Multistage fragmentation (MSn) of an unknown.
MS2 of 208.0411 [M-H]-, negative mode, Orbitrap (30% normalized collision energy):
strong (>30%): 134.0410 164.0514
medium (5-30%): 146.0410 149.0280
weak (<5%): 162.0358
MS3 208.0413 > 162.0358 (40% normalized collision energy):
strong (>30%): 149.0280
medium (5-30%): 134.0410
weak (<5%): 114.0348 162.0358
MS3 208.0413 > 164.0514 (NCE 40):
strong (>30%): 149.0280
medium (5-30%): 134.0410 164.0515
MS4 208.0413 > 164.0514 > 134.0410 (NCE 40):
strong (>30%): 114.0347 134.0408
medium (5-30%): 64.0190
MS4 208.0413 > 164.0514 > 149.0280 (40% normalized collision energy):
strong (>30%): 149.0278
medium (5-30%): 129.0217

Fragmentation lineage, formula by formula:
C10H7FNO3- -(CH2O2)-> C9H5FNO-
C10H7FNO3- -(CO2)-> C9H7FNO- -(CH2O)-> C8H5FN-
C10H7FNO3- -(CO2)-> C9H7FNO- -(CH3)-> C8H4FNO-
Composition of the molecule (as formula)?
C10H8FNO3
What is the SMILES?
O=C(O)CN1C(=O)Cc2cc(F)ccc21
